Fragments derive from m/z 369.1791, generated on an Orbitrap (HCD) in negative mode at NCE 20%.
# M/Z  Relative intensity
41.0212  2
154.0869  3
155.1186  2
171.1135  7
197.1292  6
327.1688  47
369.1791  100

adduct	[M-H]-
neutral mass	370.1868
candidate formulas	C13H27FN4O7 (0.0 ppm), C19H25F3N2O2 (-1.2 ppm), C20H29F2O2P (-2.6 ppm), C12H22F4N8O (+3.0 ppm), C21H29ClF2O (-3.0 ppm); 32 CHNOPSFCl formulas within 5 ppm
formula	C19H25F3N2O2
fragments	327.1688 C17H22F3N2O-; 197.1292 C10H17N2O2-; 171.1135 C8H15N2O2-
smiles	C(C)C(C)C(NC(C)=O)C(=O)NC1CC(c2ccc(C(F)(F)F)cc2)C1
